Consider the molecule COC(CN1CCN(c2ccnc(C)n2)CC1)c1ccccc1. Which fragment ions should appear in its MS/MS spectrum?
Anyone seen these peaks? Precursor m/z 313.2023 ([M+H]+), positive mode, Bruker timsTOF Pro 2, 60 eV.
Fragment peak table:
strong: m/z 122.0719 [C6H8N3+] 136.0875 [C7H10N3+] 94.0532 [C5H6N2+] 109.0765
medium: m/z 95.0606 [C5H7N2+] 164.1180 [C9H14N3+] 138.1028 [C7H12N3+] 191.1296 [C10H15N4+] 93.0453 [C5H5N2+] 109.0639 [C7H9O+] 162.1032 [C9H12N3+] 110.0745 [C7H10O+] 163.1006 [C8H11N4+] 134.0724 [C7H8N3+] 150.1028 [C8H12N3+] 149.0951 [C10H13O+] 81.0455 [C4H5N2+] 108.0688 79.0299 [C4H3N2+] 69.0455
CCS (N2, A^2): 184.2
